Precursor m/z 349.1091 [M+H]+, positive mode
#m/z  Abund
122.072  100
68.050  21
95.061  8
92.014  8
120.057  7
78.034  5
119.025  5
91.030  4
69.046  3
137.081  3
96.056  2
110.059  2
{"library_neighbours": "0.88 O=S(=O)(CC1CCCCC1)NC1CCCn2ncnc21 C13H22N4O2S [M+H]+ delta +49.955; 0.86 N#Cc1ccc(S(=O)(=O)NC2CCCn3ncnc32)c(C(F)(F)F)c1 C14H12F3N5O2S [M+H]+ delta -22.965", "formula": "C14H16N6O3S", "precursor_ion": "C14H17N6O3S+", "fragments": "122.072 C6H8N3+; 120.057 C6H6N3+; 119.025 C6H3N2O+; 95.061 C5H7N2+; 68.050 C4H6N+", "rdbe": "10", "name": "3-ethyl-N-{5H,6H,7H,8H-[1,2,4]triazolo[1,5-a]pyridin-8-yl}-[1,2]oxazolo[5,4-b]pyridine-5-sulfonamide", "smiles": "CCc1noc2ncc(S(=O)(=O)NC3CCCn4ncnc43)cc12", "instrument": "Bruker timsTOF Pro 2", "collision_energy": "60 eV", "ccs": "183.9"}
